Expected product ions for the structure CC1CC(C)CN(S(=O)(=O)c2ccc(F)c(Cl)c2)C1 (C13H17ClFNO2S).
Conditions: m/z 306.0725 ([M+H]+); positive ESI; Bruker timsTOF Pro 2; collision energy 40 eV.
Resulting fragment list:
Large, 30-100% at m/z 98.0972 [C6H12N+].
Medium, 5-30% at m/z 112.1128 [C7H14N+] 128.9912 [C6H3ClF+] 70.0654 [C4H8N+] 192.9525 [C6H3ClFO2S+].
Small, 0-5% at m/z 156.9970 84.0810 [C5H10N+].
Ion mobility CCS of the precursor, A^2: 162.8
